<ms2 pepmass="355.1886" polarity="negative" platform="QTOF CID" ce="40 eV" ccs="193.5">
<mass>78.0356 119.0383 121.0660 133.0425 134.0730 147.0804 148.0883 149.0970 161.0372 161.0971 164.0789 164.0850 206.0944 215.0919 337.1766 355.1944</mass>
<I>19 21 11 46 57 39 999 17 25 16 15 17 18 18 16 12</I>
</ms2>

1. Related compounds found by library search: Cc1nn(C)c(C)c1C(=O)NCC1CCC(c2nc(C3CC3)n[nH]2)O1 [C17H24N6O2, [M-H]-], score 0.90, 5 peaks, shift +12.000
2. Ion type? [M-H]-
3. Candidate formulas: C18H24N6O2 (-0.6 ppm), C17H28N2O6 (+3.2 ppm), C13H30FN4O4P (-8.4 ppm), C14H30ClFN4O3 (-8.9 ppm); 44 CHNOPSFCl formulas within 10 ppm
4. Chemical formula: C18H24N6O2
5. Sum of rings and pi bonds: 10
6. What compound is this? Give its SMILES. CN(C)c1ccncc1C(=O)NCC1CCC(c2nc(C3CC3)n[nH]2)O1
